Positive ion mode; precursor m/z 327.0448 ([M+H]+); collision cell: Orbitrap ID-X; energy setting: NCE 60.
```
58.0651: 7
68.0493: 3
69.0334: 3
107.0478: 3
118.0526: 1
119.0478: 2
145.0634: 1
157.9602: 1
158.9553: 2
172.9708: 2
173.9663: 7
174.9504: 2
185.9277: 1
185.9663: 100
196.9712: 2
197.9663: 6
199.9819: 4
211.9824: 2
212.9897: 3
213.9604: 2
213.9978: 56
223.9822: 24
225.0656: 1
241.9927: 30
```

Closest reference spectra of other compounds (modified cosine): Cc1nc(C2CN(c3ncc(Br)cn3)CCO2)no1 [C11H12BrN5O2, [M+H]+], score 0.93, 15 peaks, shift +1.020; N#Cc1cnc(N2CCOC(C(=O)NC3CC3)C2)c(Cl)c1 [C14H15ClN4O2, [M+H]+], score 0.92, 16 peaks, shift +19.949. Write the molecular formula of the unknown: C12H15BrN4O2. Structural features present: amide, morpholine, pyrimidine, aryl bromide. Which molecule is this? 4-(5-bromopyrimidin-2-yl)-N-cyclopropylmorpholine-2-carboxamide. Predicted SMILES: O=C(NC1CC1)C1CN(c2ncc(Br)cn2)CCO1.
